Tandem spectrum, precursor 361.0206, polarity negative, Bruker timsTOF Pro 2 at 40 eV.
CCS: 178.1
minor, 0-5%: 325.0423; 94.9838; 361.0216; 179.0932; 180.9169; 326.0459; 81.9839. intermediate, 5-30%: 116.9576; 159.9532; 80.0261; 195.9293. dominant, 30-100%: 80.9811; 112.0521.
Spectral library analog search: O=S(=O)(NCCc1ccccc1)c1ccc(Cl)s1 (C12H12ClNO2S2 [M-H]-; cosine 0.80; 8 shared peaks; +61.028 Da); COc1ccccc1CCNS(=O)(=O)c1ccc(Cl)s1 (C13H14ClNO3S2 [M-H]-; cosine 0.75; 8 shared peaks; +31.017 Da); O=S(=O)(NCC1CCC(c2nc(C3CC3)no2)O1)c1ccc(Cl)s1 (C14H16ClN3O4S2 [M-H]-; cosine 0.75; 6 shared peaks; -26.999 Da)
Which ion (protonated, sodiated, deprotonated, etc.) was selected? [M-H]-
What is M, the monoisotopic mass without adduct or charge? 362.0274
Composition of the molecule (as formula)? C12H15ClN4O3S2
Any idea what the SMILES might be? COCc1nc2n(n1)CCCC2NS(=O)(=O)c1ccc(Cl)s1
